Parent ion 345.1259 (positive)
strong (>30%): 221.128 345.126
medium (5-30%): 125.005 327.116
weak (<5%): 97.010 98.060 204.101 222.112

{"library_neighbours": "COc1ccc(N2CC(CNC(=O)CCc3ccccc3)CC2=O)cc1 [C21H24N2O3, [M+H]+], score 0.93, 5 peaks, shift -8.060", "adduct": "[M+H]+", "formula": "C18H20N2O3S", "precursor_ion": "C18H21N2O3S+", "fragments": "327.116 C18H19N2O2S+, 221.128 C12H17N2O2+, 125.005 C6H5OS+, 98.060 C5H8NO+, 97.010 C5H5S+", "neutral_losses": "H2O (water) to 327.116", "rdbe": "10", "groups": "amide, lactam, methoxy, benzene ring, thiophene", "smiles": "COc1ccc(N2CC(CNC(=O)Cc3cccs3)CC2=O)cc1", "instrument": "Orbitrap ID-X", "collision_energy": "NCE 20"}
